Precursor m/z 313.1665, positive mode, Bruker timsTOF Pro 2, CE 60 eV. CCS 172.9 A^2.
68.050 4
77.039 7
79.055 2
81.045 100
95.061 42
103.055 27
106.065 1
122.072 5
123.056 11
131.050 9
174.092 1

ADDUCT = [M+H]+
NEUTRAL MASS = 312.1586
FORMULA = C17H20N4O2
PRECURSOR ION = C17H21N4O2+
FRAGMENTS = 131.050 C9H7O+, 123.056 C6H7N2O+, 122.072 C6H8N3+, 103.055 C8H7+, 95.061 C5H7N2+, 81.045 C4H5N2+, 77.039 C6H5+, 68.050 C4H6N+
GROUPS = amide, lactam, benzene ring, imidazole
SMILES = O=C1CC(c2ccccc2)N(C(=O)CCc2c[nH]cn2)CCN1
NAME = 1-[3-(1H-imidazol-4-yl)propanoyl]-7-phenyl-1,4-diazepan-5-one
